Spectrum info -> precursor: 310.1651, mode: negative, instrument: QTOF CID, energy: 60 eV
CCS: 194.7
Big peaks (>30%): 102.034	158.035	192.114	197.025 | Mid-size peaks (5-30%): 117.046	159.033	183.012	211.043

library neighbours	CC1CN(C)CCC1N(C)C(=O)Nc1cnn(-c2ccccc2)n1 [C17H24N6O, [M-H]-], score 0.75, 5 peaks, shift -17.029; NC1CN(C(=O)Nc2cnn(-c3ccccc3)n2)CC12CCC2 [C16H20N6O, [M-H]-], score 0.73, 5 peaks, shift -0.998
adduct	[M-H]-
neutral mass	311.1746
formula	C17H21N5O
smiles	O=C(Nc1cnn(-c2ccccc2)n1)N1CCC1C1CCCC1
